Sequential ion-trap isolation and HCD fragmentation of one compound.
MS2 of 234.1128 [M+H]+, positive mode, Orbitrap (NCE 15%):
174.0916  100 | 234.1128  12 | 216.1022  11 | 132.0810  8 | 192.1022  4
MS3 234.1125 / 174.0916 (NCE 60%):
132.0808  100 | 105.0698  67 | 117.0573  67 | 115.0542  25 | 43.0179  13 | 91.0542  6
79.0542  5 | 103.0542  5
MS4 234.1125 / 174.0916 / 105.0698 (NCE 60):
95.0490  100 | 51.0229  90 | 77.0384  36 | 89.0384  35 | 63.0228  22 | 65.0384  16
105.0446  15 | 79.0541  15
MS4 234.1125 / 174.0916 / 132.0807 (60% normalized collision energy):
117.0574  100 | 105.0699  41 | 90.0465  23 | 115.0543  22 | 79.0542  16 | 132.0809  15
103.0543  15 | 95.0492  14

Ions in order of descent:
C13H16NO3+, minus C2H4O2 gives C11H12NO+, minus C3H3NO gives C8H9+
C13H16NO3+, minus C2H4O2 gives C11H12NO+, minus C2H2O gives C9H10N+
Molecular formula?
C13H15NO3
Identify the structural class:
Organoheterocyclic compounds / Tetrahydroisoquinolines
2D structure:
CC(=O)N1CCc2ccccc2C1CC(=O)O
